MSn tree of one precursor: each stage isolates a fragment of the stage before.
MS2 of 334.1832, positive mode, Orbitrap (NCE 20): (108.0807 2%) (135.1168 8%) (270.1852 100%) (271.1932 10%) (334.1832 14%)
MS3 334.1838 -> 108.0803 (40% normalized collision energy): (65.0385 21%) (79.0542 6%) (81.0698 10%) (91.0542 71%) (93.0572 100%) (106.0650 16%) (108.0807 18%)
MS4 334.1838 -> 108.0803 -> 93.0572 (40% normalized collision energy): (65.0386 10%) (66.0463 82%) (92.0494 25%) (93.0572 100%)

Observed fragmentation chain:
C19H28NO2S+ -(C12H18O2S)-> C7H10N+ -(CH3)-> C6H7N+
Precursor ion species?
[M+H]+
State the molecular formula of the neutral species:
C19H27NO2S
SMILES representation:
C(c1cccc(NC(=O)C2CCC3CCCCC3C2)c1)[S+](C)[O-]
Give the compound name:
N-[3-(methanesulfinylmethyl)phenyl]-decahydronaphthalene-2-carboxamide
